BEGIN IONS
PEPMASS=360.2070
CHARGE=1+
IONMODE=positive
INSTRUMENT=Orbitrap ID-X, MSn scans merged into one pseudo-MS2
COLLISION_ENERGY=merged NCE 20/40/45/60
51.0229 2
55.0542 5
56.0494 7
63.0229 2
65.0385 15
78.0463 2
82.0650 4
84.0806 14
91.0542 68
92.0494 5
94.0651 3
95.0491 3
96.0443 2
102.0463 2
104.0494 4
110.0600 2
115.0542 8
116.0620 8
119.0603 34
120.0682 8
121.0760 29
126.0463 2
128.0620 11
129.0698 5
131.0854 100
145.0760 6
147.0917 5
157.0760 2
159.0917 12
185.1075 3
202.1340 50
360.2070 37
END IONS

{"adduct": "[M+H]+", "formula": "C23H25N3O", "groups": "amide; benzene ring; pyridine; piperidine", "smiles": "O=C(C1CCCc2ccccc21)N1CCC(c2c[nH]c3ncccc23)CC1"}
